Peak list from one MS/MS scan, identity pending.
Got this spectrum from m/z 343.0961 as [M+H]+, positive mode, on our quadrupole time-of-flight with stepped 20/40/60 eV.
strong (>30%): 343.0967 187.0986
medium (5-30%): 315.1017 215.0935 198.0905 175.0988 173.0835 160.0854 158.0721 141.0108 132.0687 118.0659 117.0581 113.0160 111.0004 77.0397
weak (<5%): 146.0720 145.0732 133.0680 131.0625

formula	C17H15ClN4O2
groups	amide; benzene ring; aryl chloride
smiles	Cn1cnnc1-c1ccccc1NC(=O)COc1ccc(Cl)cc1
